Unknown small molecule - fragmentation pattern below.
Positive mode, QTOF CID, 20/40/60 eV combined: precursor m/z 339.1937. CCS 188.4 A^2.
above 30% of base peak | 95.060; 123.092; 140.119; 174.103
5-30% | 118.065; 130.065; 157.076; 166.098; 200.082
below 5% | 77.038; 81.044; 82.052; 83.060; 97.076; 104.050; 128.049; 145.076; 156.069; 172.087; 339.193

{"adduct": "[M+H]+", "neutral_mass": "338.1855", "precursor_ion": "C18H23N6O+", "fragments": "174.103 C10H12N3+; 140.119 C7H14N3+; 123.092 C7H11N2+", "diagnostic_ions": "77.038 = phenyl", "formula": "C18H22N6O", "rdbe": "11", "groups": "urea; benzene ring; pyrazole", "smiles": "c1ccccc1-n1ncc(NC(=O)NC(C)Cc2cc(C)[nH]n2)c1C"}
